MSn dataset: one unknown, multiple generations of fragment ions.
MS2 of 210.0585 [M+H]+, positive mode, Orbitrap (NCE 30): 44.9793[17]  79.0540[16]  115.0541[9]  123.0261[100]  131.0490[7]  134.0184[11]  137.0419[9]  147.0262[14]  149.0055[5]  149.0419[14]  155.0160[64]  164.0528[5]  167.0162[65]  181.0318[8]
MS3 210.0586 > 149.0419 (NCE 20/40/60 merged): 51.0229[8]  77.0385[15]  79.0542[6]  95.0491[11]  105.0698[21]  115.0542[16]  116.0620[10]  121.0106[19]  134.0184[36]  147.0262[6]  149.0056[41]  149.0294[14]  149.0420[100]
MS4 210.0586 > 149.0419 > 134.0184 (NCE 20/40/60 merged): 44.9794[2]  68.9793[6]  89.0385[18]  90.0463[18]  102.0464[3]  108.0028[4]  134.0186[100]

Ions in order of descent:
C10H12NO2S+ -(CH3NO2)-> C9H9S+ -(CH3)-> C8H6S+
{"formula": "C10H11NO2S", "smiles": "O=C(O)c1cc2c(s1)CN(C1CC1)C2", "name": "5-cyclopropyl-5,6-dihydro-4H-thieno[2,3-c]pyrrole-2-carboxylic acid"}
